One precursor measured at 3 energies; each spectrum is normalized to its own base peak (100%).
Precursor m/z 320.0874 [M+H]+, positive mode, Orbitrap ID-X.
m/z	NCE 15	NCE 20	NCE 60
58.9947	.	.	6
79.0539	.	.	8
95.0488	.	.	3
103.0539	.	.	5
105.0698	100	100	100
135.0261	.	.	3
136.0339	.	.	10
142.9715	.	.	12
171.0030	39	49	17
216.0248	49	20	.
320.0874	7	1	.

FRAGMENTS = 216.0248 C9H11ClNOS+, 171.0030 C8H8ClS+, 142.9715 C6H4ClS+, 136.0339 C8H8S+, 105.0698 C8H9+
FORMULA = C17H18ClNOS
SMILES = CC(Sc1ccc(Cl)cc1)C(=O)NC(C)c1ccccc1
NAME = 2-[(4-chlorophenyl)sulfanyl]-N-(1-phenylethyl)propanamide
